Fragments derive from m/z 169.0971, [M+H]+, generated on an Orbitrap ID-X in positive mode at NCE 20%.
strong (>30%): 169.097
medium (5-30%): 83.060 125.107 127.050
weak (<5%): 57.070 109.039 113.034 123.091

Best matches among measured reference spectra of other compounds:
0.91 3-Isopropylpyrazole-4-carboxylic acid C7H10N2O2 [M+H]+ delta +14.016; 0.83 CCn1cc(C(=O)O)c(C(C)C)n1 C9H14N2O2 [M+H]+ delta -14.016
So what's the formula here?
C8H12N2O2
Composition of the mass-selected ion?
C8H13N2O2+
Peak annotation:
127.050 C5H7N2O2+, 125.107 C7H13N2+, 113.034 C4H5N2O2+, 83.060 C4H7N2+
Give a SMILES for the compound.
CC(C)c1c(C(=O)O)cnn1C
Compound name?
1-methyl-5-(propan-2-yl)-1H-pyrazole-4-carboxylic acid
